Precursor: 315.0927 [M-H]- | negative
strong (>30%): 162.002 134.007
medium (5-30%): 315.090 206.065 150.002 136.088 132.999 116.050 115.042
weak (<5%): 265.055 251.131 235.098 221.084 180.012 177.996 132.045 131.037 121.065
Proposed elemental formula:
C15H16N4O2S
Degrees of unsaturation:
10
What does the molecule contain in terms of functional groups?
nitrile, sulfonamide, benzene ring, pyridine
Which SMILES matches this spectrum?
n1cccc(NS(=O)(=O)c2cc(C#N)ccc2C)c1N(C)C
Which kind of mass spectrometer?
Bruker timsTOF Pro 2
Which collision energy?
40 eV
CCS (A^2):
179.0
